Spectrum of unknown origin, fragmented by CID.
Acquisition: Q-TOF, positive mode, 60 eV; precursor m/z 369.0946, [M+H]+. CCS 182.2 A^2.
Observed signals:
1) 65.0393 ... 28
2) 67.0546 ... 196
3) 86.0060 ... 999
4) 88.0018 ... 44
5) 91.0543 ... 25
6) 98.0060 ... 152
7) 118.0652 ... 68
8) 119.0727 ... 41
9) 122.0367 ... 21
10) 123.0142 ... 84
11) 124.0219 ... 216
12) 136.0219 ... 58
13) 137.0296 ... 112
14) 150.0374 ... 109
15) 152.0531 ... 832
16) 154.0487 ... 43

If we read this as [M+H]+, the neutral should be 369.0946 - 1.0073 = 368.0873 Da.
Elemental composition C16H20N2O4S2 (+2.4 ppm, RDBE 8), picked from 150 formulas within 10 ppm.
Top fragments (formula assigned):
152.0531 C8H10NS+, loss of C8H11NO4S
150.0374 C8H8NS+, loss of C8H13NO4S
137.0296 C7H7NS+, loss of C9H14NO4S
136.0219 C7H6NS+, loss of C9H15NO4S
124.0219 C6H6NS+, loss of C10H15NO4S
123.0142 C6H5NS+, loss of C10H16NO4S
98.0060 C4H4NS+, loss of C12H17NO4S
86.0060 C3H4NS+, loss of C13H17NO4S
67.0546 C5H7+, loss of C11H14N2O4S2
Which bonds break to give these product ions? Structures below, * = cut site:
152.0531 *C1(c2nccs2)CCCC1
150.0374 *C1(c2nccs2)CCCC1
86.0060 *c1nccs1
67.0546 *C1(*)CCCC1
Our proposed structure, COc1cc(OC)cc(S(=O)(=O)NC2(c3nccs3)CCCC2)c1, matches the formula C16H20N2O4S2.
